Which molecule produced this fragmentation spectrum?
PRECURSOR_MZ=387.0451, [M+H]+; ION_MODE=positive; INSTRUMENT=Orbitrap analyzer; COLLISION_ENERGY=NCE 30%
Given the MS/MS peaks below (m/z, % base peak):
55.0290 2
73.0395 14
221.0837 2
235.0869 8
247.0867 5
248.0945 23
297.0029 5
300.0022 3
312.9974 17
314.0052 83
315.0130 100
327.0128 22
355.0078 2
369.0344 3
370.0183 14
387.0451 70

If [M+H]+ is correct, the neutral compound is 387.0451 - 1.0073 = 386.0378 Da.
Allowing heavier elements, C17H15BrN4O2 fits at 0.0 ppm (RDBE 12).
Explained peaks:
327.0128 C16H12BrN2O+, loss of CH4N2O
315.0130 C15H12BrN2O+, loss of C2H4N2O
314.0052 C15H11BrN2O+, loss of C2H5N2O
312.9974 C15H10BrN2O+, loss of C2H6N2O
248.0945 C16H12N2O+, loss of CH4BrN2O
Assign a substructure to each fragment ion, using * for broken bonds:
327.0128 *COc1ccc(Br)cc1-c1ccnn1-c1ccccc1
315.0130 *Oc1ccc(Br)cc1-c1ccnn1-c1ccccc1
314.0052 *Oc1ccc(Br)cc1-c1ccnn1-c1ccccc1
312.9974 *Oc1ccc(Br)cc1-c1ccnn1-c1ccccc1
Result: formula C17H15BrN4O2, SMILES c1ccc(-n2nccc2-c2cc(Br)ccc2OCC(=O)NN)cc1
